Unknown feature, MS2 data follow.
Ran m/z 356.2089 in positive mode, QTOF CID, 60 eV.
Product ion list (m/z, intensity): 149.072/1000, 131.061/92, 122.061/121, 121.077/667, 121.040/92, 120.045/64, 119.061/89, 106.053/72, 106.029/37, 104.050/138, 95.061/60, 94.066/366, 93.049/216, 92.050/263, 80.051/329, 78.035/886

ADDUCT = [M+H]+
NEUTRAL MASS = 355.2008
FORMULA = C19H25N5O2
RDBE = 10
SMILES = CCc1nnc(C23CCCC2CN(C(=O)c2cccnc2N(C)C)C3)o1
